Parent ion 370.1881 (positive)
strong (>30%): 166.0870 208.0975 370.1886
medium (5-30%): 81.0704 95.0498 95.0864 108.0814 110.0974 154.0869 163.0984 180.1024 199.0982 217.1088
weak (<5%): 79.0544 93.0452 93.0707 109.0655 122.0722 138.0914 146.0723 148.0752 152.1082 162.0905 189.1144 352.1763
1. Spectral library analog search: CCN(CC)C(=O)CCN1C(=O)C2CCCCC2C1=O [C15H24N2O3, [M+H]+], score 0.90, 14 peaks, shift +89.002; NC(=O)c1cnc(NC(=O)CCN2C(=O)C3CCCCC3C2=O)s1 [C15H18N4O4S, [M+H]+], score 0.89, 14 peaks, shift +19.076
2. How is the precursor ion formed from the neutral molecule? [M+H]+
3. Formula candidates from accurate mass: C12H29ClN7O2P (-0.2 ppm), C19H23N5O3 (+2.0 ppm), C15H29ClFN3O4 (-6.1 ppm), C13H28ClN5O5 (+7.9 ppm); 52 CHNOPSFCl formulas within 10 ppm
4. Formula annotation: C19H23N5O3
5. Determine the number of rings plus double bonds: 11
6. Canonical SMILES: Cc1nn(C)c2ncc(NC(=O)CCN3C(=O)C4CCCCC4C3=O)cc12
7. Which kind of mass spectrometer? Bruker timsTOF Pro 2
8. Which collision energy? 20/40/60 eV combined
9. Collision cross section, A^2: 192.8
